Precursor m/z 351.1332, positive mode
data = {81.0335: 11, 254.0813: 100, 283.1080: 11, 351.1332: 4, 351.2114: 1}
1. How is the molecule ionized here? [M+H]+
2. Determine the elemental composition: C20H18N2O4
3. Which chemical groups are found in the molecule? amide, benzene ring, furan
4. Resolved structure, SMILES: O=C(COc1ccccc1)Nc1cccc(C(=O)NCc2ccco2)c1
5. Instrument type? Orbitrap ID-X
6. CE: NCE 15%
